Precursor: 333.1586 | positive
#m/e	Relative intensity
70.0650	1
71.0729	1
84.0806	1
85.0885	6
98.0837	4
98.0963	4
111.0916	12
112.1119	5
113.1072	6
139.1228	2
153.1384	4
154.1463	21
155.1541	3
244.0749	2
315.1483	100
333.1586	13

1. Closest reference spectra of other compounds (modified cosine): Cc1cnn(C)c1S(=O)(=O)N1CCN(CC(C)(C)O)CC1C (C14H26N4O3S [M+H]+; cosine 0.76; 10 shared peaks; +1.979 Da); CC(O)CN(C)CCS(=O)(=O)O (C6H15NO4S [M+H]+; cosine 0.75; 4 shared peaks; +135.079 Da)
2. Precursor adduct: [M+H]+
3. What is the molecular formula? C13H24N4O4S
4. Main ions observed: 315.1483 C13H23N4O3S+, 154.1463 C9H18N2+, 111.0916 C6H11N2+
5. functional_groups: alcohol, tertiary amine, sulfonamide, piperazine
6. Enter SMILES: Cc1onc(N)c1S(=O)(=O)N1CCN(CC(C)(C)O)C(C)C1
7. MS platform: Orbitrap ID-X
8. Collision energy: NCE 30
